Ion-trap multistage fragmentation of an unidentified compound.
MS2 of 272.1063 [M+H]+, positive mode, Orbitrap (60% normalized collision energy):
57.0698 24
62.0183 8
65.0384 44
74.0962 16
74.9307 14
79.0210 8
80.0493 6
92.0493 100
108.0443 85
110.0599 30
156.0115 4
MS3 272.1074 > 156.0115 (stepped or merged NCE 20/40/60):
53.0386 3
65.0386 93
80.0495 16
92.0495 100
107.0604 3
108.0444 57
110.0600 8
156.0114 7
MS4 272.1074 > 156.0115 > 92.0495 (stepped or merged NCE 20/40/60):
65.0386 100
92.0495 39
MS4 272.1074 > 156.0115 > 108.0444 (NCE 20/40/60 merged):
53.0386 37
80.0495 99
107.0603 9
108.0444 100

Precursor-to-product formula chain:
C11H18N3O3S+ -(C5H12N2O)-> C6H6NO2S+ -(O2S)-> C6H6N+
C11H18N3O3S+ -(C5H12N2O)-> C6H6NO2S+ -(OS)-> C6H6NO+
What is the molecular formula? C11H17N3O3S. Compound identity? Carbutamide. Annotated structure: CCCCNC(=O)NS(=O)(=O)c1ccc(N)cc1.
